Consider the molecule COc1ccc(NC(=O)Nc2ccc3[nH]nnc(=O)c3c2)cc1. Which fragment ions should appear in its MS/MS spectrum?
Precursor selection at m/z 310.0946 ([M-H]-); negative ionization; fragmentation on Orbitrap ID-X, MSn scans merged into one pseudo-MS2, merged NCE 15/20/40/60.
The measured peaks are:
41.9983 19 CNO-
50.0035 4
52.0191 10
78.0348 4 C5H4N-
90.0349 6 C6H4N-
104.0379 11 C6H4N2-
105.0458 62 C6H5N2-
106.0297 5 C6H4NO-
132.0328 81 C7H4N2O-
133.0407 10 C7H5N2O-
161.0463 100 C7H5N4O-
310.0936 3 C15H12N5O3-
